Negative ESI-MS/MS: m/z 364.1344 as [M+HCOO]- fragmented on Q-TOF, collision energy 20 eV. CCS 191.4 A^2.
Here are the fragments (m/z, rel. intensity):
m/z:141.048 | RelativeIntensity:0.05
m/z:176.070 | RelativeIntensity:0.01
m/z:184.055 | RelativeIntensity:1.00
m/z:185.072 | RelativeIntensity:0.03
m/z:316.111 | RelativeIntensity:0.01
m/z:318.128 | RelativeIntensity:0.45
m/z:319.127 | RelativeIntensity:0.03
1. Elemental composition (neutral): C16H21N3O2S
2. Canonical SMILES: C(CO)(Cc1ccccc1)NC(=O)NCc1sc(C)nc1C
